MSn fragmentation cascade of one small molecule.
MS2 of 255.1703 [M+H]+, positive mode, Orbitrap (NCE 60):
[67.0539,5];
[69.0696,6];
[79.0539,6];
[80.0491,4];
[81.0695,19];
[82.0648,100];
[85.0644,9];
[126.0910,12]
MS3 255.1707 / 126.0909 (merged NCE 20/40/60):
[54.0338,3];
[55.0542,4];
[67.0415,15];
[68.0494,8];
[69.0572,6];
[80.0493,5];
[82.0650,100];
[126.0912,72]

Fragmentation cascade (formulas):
C13H23N2O3+, minus C6H11NO2 gives C7H12NO+
{"formula": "C13H22N2O3", "smiles": "O=C(O)CCC1CCN(C(=O)NC2CCCC2)C1"}
